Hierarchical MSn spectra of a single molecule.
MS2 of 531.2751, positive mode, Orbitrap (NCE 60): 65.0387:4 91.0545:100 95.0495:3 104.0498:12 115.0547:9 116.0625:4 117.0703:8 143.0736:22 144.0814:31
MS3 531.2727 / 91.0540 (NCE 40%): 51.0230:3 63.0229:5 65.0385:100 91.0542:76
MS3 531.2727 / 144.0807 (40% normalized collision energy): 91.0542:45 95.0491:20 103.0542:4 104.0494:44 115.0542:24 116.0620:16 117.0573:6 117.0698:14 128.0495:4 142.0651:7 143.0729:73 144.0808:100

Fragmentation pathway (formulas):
C30H31N10+, minus C23H24N10 gives C7H7+
How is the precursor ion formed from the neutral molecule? [M+H]+. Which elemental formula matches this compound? C30H30N10. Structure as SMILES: c1ccc(Cn2cc(CN(Cc3cn(Cc4ccccc4)nn3)Cc3cn(Cc4ccccc4)nn3)nn2)cc1.
